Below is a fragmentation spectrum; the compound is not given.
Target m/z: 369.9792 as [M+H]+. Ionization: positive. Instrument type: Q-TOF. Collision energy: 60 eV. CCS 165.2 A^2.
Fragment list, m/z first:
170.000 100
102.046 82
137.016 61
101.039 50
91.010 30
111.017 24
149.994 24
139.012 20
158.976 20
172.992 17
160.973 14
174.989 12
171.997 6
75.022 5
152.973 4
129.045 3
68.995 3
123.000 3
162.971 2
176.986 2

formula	C12H8Cl2F3N3OS
smiles	O=C(CCc1cccc(Cl)c1Cl)Nc1nnc(C(F)(F)F)s1
